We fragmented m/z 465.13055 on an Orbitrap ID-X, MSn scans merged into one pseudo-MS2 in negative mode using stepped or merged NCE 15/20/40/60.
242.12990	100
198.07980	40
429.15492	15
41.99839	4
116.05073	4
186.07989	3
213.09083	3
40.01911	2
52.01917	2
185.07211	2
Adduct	[M+Cl]-
Formula	C22H21F3N4O2
Precursor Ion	C22H21ClF3N4O2-
Fragments	429.15492 C22H20F3N4O2-; 242.12990 C14H16N3O-; 116.05073 C8H6N-; 41.99839 CNO-
Neutral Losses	ClH (hydrogen chloride) to 429.15492
Smiles	C1(=O)NC2(CCN(C(=O)Nc3ccccc3C(F)(F)F)CC2)N=C1c1cccc(C)c1
